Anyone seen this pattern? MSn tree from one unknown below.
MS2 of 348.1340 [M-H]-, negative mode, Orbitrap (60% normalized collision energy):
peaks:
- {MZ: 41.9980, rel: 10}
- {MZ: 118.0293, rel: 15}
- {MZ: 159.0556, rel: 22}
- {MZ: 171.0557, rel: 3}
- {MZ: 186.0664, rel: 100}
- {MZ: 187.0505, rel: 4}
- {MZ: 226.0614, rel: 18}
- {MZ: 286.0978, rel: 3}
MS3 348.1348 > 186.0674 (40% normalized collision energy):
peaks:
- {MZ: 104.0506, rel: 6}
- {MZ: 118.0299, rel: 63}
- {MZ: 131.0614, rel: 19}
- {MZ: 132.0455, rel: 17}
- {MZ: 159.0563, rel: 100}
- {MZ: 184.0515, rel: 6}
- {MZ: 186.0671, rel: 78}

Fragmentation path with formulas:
C20H18N3O3- -(C10H10O2)-> C10H8N3O-
1. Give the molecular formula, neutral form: C20H19N3O3
2. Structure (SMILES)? N(C(=O)CCc1ccccc1OC)c1cnc(-c2cccc(O)c2)nc1
